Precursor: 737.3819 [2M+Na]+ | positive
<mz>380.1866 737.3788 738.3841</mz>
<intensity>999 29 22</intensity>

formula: C19H24FN5O
instrument: Bruker timsTOF Pro 2
collision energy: 20 eV
ccs: 281.9
